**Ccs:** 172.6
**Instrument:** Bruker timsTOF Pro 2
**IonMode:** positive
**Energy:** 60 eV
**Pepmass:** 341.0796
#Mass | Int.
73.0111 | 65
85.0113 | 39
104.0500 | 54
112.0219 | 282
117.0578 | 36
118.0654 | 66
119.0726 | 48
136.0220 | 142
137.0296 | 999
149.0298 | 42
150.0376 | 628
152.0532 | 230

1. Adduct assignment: [M+H]+
2. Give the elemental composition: C15H17FN2O2S2
3. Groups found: sulfonamide, benzene ring, thiazole, aryl fluoride
4. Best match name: N-[cyclopropyl(5-methyl-1,3-thiazol-2-yl)methyl]-2-fluoro-6-methylbenzene-1-sulfonamide
5. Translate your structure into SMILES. c1(F)cccc(C)c1S(=O)(=O)NC(c1ncc(C)s1)C1CC1
